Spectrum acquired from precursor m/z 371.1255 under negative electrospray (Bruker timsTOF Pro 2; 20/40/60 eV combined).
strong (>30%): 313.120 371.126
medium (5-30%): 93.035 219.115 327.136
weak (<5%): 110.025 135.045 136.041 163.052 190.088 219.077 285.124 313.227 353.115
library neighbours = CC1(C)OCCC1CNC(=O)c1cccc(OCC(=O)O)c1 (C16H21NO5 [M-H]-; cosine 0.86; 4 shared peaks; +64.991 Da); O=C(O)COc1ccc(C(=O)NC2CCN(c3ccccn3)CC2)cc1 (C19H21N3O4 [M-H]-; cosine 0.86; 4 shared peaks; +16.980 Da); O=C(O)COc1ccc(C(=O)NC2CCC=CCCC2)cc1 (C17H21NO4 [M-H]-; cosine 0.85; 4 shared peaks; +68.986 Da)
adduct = [M-H]-
formula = C19H20N2O6
precursor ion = C19H19N2O6-
smiles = O=C(O)COc1cccc(C(=O)NC2CCN(C(=O)c3ccoc3)CC2)c1
